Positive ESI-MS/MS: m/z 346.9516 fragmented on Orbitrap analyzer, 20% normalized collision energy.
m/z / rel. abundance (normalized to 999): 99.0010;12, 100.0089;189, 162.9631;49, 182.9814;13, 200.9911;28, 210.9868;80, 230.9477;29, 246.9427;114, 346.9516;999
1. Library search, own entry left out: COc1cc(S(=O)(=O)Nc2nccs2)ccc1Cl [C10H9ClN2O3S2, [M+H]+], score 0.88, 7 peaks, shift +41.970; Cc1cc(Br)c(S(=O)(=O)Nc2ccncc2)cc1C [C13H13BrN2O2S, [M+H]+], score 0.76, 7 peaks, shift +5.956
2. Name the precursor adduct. [M+H]+
3. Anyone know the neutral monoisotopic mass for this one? 345.9445
4. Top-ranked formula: C11H11BrN2O2S2
5. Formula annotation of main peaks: 246.9427 C8H8BrO2S+, 162.9631 C3H3N2O2S2+, 100.0089 C3H4N2S+
6. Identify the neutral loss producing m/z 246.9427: C3H4N2S
7. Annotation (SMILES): Cc1cc(S(=O)(=O)Nc2nccs2)c(C)cc1Br
